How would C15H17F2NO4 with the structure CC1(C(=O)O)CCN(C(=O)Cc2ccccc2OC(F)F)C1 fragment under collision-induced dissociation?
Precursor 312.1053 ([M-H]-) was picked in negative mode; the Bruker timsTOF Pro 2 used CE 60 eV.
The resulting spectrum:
STRONG, above 30% of base peak: [107.0504,128.0718]
MEDIUM, 5-30%: [133.0296]
WEAK, below 5%: [85.0296,106.0424]
Collision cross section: 167.9
